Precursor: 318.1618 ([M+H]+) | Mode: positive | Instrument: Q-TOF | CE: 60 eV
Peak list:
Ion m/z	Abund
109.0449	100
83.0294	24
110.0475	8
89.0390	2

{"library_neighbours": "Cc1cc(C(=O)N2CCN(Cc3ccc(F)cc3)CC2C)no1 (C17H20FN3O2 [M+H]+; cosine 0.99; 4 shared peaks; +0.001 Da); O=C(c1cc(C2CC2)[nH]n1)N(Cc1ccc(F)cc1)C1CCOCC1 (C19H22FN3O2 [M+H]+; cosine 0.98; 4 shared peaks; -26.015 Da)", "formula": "C17H20FN3O2", "precursor_ion": "C17H21FN3O2+", "fragments": "109.0449 C7H6F+", "diagnostic_ions": "109.0449 = fluorobenzyl", "groups": "amide, benzene ring, pyrazole, aryl fluoride", "smiles": "Cc1cc(C(=O)N(Cc2cccc(F)c2)CC2CCCO2)[nH]n1", "name": "N-[(3-fluorophenyl)methyl]-3-methyl-N-[(oxolan-2-yl)methyl]-1H-pyrazole-5-carboxamide"}
